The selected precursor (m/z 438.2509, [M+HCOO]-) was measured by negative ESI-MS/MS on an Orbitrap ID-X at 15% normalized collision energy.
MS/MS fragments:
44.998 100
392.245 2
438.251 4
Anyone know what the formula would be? C23H31N5O. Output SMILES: Cc1ccc2c(c1)C(NC(=O)NC1CCN(c3cc(C)nc(C)n3)CC1)CCC2.
